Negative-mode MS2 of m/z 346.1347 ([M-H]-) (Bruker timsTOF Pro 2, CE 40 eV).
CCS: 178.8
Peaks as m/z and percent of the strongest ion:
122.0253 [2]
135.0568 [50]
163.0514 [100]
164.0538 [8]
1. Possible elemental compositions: C16H21N5O2S (+1.1 ppm), C14H23FN3O4P (+2.8 ppm), C14H20F3N5S (+8.1 ppm), C10H21ClF3N7O (-8.2 ppm), C13H22ClF4N3O (+9.3 ppm); 63 CHNOPSFCl formulas within 10 ppm
2. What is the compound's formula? C16H21N5O2S
3. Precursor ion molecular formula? C16H20N5O2S-
4. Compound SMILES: Cc1nc(C)c(CC(=O)N2CCN(Cc3cscn3)CC2)c(=O)[nH]1
